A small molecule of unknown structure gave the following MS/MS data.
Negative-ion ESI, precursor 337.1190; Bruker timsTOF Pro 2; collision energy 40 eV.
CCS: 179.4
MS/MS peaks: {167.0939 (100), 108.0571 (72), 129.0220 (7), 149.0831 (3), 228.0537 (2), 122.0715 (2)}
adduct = [M-H]-
neutral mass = 338.1258
precursor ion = C14H18ClN6O2-
fragments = 167.0939 C7H11N4O-, 149.0831 C7H9N4-, 129.0220 C5H6ClN2-, 108.0571 C5H6N3-
formula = C14H19ClN6O2
rdbe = 8
groups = amide; pyrazole; aryl chloride
name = 2-(4-chloro-3,5-dimethyl-1H-pyrazol-1-yl)-N-{[(2R,5S)-5-(1H-1,2,4-triazol-5-yl)oxolan-2-yl]methyl}acetamide
smiles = Cc1nn(CC(=O)NCC2CCC(c3ncn[nH]3)O2)c(C)c1Cl
